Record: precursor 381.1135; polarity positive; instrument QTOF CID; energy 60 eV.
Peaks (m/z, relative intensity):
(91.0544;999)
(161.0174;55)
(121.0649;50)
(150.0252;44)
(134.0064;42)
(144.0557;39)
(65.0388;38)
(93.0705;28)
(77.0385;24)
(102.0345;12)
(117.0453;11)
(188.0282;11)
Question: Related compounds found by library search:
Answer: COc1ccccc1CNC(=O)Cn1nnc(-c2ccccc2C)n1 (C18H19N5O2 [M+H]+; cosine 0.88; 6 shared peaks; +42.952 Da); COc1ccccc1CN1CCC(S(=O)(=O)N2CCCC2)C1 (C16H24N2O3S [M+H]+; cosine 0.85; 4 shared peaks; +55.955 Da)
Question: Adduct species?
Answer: [M+H]+
Question: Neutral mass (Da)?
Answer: 380.1055
Question: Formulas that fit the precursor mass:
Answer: C18H16N6O2S (+1.8 ppm), C12H19Cl2FN8O (+5.1 ppm), C17H23ClF2O3S (+9.9 ppm); 162 CHNOPSFCl formulas within 10 ppm
Question: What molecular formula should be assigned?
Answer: C18H16N6O2S
Question: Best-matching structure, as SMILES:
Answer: COc1ccccc1CNC(=O)CSc1nc2ccccc2c2nnnn12
